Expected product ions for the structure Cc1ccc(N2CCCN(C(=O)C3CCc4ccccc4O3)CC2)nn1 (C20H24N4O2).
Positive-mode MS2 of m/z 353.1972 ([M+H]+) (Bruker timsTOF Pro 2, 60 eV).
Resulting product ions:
105.070:100[C8H9+] 150.103:67[C8H12N3+] 122.072:49[C6H8N3+] 133.065:43[C9H9O+] 136.088:25[C7H10N3+] 193.145:17[C10H17N4+] 79.055:16[C6H7+] 103.055:14[C8H7+] 77.039:13[C6H5+] 112.078:10[C6H10NO+] 148.088:9[C8H10N3+] 95.061:8[C5H7N2+]
CCS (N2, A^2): 171.8
